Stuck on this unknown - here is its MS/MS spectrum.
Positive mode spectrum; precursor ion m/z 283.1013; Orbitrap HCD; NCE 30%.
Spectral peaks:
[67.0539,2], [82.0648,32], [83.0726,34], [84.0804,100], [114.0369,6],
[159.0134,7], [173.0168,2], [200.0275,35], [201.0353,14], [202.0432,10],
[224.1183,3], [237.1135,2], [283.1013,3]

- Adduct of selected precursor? [M+H]+
- What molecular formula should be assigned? C15H14N4S
- Groups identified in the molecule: aniline nitrogen, nitrile, benzene ring, thiazole
- SMILES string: N#Cc1ccc(-c2csc(NN=C3CCCC3)n2)cc1
- Which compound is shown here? Remodelin
